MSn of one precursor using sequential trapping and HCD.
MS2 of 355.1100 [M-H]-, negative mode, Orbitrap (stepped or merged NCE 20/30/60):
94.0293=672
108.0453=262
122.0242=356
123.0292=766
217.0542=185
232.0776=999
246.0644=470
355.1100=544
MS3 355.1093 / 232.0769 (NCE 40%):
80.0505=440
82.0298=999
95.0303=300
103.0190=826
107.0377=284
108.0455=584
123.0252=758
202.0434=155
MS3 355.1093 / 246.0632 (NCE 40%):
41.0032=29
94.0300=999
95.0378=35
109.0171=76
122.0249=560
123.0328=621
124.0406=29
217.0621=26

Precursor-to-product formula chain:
C19H16FN2O4-, minus C7H6F gives C12H10N2O4-
Question: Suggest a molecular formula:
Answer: C19H17FN2O4
Question: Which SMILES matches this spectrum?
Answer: Cn1cc(OCc2ccc(F)cc2)c(=O)cc1C(=O)NCc1ccco1
